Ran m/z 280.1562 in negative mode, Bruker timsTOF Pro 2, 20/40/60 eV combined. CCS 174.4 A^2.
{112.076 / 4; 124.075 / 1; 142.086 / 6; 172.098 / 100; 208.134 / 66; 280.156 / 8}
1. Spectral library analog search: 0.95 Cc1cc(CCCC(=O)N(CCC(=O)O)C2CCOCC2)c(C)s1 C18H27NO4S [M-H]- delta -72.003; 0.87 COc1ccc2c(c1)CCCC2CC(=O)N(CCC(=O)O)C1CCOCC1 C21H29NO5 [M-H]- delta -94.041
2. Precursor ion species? [M-H]-
3. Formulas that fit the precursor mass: C15H23NO4 (+2.7 ppm), C13H28FNS2 (-4.4 ppm), C10H24ClN5O2 (+5.8 ppm); 13 CHNOPSFCl formulas within 10 ppm
4. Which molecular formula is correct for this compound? C15H23NO4
5. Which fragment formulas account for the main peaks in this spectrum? 208.134 C12H18NO2-; 172.098 C8H14NO3-; 142.086 C7H12NO2-; 112.076 C6H10NO-
6. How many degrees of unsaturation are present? 5
7. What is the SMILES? O=C(O)CCN(C(=O)CC1C=CCC1)C1CCOCC1
